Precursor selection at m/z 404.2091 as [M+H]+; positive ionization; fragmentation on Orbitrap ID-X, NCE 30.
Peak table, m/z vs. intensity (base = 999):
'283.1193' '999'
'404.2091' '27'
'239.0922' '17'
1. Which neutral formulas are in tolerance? C23H25N5O2 (+2.5 ppm), C17H27F2N5O4 (-3.2 ppm), C13H31F2N7OS2 (+4.6 ppm); 40 CHNOPSFCl formulas within 5 ppm
2. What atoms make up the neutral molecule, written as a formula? C23H25N5O2
3. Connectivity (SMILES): C(=O)(NCCN(CC)c1ccccc1)c1cc2c(=O)n(CC)c3ccccc3n2n1
4. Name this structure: 5-ETHYL-N-{2-[ETHYL(PHENYL)AMINO]ETHYL}-4-OXO-4H,5H-PYRAZOLO[1,5-A]QUINOXALINE-2-CARBOXAMIDE
